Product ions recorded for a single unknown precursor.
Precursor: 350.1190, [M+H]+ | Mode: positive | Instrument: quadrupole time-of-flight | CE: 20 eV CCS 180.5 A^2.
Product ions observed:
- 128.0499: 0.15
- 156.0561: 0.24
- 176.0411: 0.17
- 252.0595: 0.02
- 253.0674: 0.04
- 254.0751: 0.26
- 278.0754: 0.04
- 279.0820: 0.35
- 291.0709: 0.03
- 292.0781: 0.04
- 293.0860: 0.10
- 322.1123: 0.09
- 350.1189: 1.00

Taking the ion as [M+H]+, the neutral mass is 350.1190 - 1.0073 = 349.1117 Da.
Neutral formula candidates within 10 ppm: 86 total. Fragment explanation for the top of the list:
C14H16FN7OS -1.1 ppm, 100%
C17H15N7S +2.2 ppm, 100%
C16H17ClFN5O +3.3 ppm, 89%
C15H17FN5O2P +3.8 ppm, 89%
Result: C17H15N7S (+2.2 ppm, RDBE 14). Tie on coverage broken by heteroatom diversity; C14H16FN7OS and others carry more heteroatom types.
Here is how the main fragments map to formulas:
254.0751 C14H12N3S+, loss of C3H4N4
253.0674 C14H11N3S+, loss of C3H5N4
Substructure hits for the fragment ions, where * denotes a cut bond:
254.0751 *Sc1nnc(-c2ccccc2)n1-c1ccccc1
253.0674 *Sc1nnc(-c2ccccc2)n1-c1ccccc1
Confirmed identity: 5-{[(4,5-diphenyl-4H-1,2,4-triazol-3-yl)sulfanyl]methyl}-2-methyl-2H-1,2,3,4-tetrazole, C17H15N7S, Cn1nnc(CSc2nnc(-c3ccccc3)n2-c2ccccc2)n1
